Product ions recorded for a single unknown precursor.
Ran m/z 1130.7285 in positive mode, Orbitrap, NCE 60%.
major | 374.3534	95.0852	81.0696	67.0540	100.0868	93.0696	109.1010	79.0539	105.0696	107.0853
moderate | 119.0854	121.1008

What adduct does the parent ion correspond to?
[M+H]+
So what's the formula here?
C58H103N3O18
Which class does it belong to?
Phenylpropanoids and polyketides / Macrolides and analogues
What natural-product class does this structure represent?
Polyketides; Macrolides; Macrolide lactones
Deduced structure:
CC1C(O)CC(O)CC(OC(=O)CC(=O)O)CC2CC(O)C(O)C(O)(CC(O)C(C)CCC(O)C(C)C(O)CC(O)C(C)C=CC(O)C(C)C(=O)OC(C(C)CC(C)=CCCCCCNC(N)=NC)C(C)CCC=C(C)C1O)O2
What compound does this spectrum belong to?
Guanidylfungin A
Where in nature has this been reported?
Streptomyces hygroscopicus
